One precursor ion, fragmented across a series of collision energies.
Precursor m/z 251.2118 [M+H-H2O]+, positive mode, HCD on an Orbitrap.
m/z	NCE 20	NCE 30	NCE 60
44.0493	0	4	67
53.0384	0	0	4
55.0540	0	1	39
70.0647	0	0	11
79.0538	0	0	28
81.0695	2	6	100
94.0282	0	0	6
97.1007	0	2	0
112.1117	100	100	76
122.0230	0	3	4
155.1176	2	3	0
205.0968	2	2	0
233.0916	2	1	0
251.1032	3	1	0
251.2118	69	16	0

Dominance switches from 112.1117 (C7H14N+) to 81.0695 (C6H9+) across the collision energy range.
Fragments: 112.1117 C7H14N+; 81.0695 C6H9+; 79.0538 C6H7+; 70.0647 C4H8N+; 55.0540 C4H7+; 44.0493 C2H6N+
Formula: C15H28N2O2
Smiles: CN(CC1(O)CCCC1)C(=O)NC1CCCCCC1
